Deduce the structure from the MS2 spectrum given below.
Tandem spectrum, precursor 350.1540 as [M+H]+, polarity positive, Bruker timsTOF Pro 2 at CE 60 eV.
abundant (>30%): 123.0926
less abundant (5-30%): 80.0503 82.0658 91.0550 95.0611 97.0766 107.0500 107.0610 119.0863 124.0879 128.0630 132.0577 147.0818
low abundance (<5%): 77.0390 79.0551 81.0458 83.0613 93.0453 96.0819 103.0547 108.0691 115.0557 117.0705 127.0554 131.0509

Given [M+H]+, one obtains M = 350.1540 - 1.0073 = 349.1467 Da.
Formula: C17H23N3O3S, +2.0 ppm, RDBE 8 (one of 61 candidates at 10 ppm).
Breaking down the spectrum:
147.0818 C10H11O+, loss of C7H13N3O2S
128.0630 C10H8+, loss of C7H16N3O3S
124.0879 C6H10N3+, loss of C11H14O3S
123.0926 C7H11N2+, loss of C10H13NO3S
119.0863 C9H11+, loss of C8H13N3O3S
107.0500 C7H7O+, loss of C10H17N3O2S; hydroxybenzyl
97.0766 C5H9N2+, loss of C12H15NO3S
91.0550 C7H7+, loss of C10H17N3O3S; benzyl/tropylium
80.0503 C5H6N+, loss of C12H18N2O3S
Fragment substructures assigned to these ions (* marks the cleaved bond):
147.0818 *CCc1ccc2c(c1)CCO2
123.0926 *C(C)c1cn(C)nc1C
97.0766 *c1cn(C)nc1C
Verdict: Cc1nn(C)cc1C(C)NS(=O)(=O)CCc1ccc2c(c1)CCO2 (formula C17H23N3O3S).
